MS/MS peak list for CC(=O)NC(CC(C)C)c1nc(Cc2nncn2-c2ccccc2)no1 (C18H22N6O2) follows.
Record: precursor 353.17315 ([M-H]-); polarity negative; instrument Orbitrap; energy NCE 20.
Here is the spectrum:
41.99812 = 66 CNO-
58.02942 = 70 C2H4NO-
127.08755 = 13
142.08727 = 6
169.09837 = 41
183.06778 = 100
294.13736 = 4 C16H16N5O-
